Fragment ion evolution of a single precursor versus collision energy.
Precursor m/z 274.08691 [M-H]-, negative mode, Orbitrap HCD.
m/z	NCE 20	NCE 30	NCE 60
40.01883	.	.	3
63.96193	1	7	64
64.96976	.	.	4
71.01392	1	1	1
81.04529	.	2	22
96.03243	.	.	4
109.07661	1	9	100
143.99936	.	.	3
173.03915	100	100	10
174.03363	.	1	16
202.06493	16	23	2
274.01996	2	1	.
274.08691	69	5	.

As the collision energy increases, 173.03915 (C6H9N2O2S-) gives way to 109.07661 (C6H9N2-) as the dominant ion.
1. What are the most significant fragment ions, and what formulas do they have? 202.06493 C7H12N3O2S-; 174.03363 C5H8N3O2S-; 173.03915 C6H9N2O2S-; 109.07661 C6H9N2-; 81.04529 C4H5N2-; 63.96193 O2S-
2. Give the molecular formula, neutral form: C10H17N3O4S
3. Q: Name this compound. (2S)-2-(N-methyl-1-ethyl-2-methyl-1H-imidazole-4-sulfonamido)propanoic acid
4. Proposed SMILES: OC(=O)C(C)N(C)S(=O)(=O)c1cn(CC)c(C)n1
